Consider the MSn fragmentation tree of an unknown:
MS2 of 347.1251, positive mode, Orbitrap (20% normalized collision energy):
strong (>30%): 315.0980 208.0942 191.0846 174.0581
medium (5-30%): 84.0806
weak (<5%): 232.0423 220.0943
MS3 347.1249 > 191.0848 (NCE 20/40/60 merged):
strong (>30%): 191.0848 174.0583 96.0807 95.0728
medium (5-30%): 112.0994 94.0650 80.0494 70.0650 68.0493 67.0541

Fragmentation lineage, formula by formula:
C12H22F3N2O4S+ -(C5H7F3O2)-> C7H15N2O2S+
{"adduct": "[M+H]+", "formula": "C12H21F3N2O4S", "smiles": "COC1(CNC(=O)CCC(F)(F)F)CCN(S(C)(=O)=O)CC1"}
